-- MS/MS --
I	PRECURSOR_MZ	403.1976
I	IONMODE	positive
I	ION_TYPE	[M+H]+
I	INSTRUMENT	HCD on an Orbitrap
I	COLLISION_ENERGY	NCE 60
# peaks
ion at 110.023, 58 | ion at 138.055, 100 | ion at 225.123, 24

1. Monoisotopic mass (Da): 402.1903
2. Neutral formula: C20H26N4O5
3. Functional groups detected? amide; lactam; tertiary amine; morpholine
4. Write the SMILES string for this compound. Cc1cc(N2CC34C=CC(O3)C(C(=O)NCCCN3CCOCC3)C4C2=O)no1
